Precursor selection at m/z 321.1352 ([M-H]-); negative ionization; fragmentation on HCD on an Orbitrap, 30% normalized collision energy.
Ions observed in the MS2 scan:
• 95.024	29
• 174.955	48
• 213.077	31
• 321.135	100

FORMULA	C18H18N4O2
GROUPS	amide; methoxy; benzene ring; pyridine; pyrazole
SMILES	COc1cccc(C(=O)NCc2ccnc(-c3cnn(C)c3)c2)c1
